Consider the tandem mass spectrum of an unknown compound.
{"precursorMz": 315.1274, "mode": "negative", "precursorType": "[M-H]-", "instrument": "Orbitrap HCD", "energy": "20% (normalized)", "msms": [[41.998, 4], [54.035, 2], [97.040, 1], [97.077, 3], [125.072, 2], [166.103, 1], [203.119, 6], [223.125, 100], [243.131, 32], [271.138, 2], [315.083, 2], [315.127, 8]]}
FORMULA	C13H18F2N4O3
GROUPS	carboxylic acid, amide
SMILES	CC(NC(=O)c1cn(CC(=O)O)nn1)C1CCC(F)(F)CC1
